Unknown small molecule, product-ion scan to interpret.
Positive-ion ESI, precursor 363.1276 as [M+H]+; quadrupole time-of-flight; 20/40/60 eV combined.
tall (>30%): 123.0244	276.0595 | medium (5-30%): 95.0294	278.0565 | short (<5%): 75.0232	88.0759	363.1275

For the [M+H]+ case the neutral comes to 363.1276 - 1.0073 = 362.1203 Da.
Mass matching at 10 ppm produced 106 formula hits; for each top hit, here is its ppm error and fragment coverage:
C14H17F3N4O4 +0.4 ppm, 94%
C20H18N4OS +0.5 ppm, 94%
C19H20ClFN2O2 +1.6 ppm, 94%
C15H13F3N8 -3.3 ppm, 94%
C17H16F2N4O3 +3.5 ppm, 94%
Spectrum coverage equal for C19H20ClFN2O2 and C15H13F3N8. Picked C19H20ClFN2O2, +1.6 ppm, RDBE 10.
Proposed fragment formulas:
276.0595 C15H12ClFNO+, loss of morpholine (C4H9NO)
123.0244 C7H4FO+, loss of C12H17ClN2O
95.0294 C6H4F+, loss of C13H17ClN2O2
Record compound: N-[2-(4-chlorophenyl)-2-(morpholin-4-yl)ethyl]-2-fluorobenzamide [C19H20ClFN2O2] c1(C(=O)NCC(c2ccc(Cl)cc2)N2CCOCC2)ccccc1F
